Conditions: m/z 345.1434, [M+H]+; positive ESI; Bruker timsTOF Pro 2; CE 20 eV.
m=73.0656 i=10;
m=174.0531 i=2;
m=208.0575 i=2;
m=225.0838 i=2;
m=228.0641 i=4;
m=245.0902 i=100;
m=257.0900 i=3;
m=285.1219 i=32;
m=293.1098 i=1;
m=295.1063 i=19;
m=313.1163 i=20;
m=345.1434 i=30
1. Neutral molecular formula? C16H19F3N2O3
2. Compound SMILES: c1(C(F)(F)F)ccccc1N1CCC(NC(=O)C(C)(C)OC)C1=O
